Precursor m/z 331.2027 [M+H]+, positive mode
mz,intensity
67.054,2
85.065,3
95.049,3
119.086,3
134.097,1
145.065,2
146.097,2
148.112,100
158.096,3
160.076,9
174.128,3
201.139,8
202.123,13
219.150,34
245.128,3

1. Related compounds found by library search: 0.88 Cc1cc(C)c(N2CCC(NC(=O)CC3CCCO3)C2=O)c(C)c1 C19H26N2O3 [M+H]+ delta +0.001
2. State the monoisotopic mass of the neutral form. 330.1943
3. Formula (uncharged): C19H26N2O3
4. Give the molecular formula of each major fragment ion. 245.128 C14H17N2O2+; 219.150 C13H19N2O+; 202.123 C13H16NO+; 201.139 C13H17N2+; 160.076 C10H10NO+; 148.112 C10H14N+; 119.086 C9H11+; 95.049 C6H7O+
5. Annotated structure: Cc1cc(C)c(N2CCC(NC(=O)C3(O)CCCC3)C2=O)c(C)c1
6. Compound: 1-hydroxy-N-[2-oxo-1-(2,4,6-trimethylphenyl)pyrrolidin-3-yl]cyclopentane-1-carboxamide
7. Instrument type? Bruker timsTOF Pro 2
8. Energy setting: 40 eV
9. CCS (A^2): 184.0
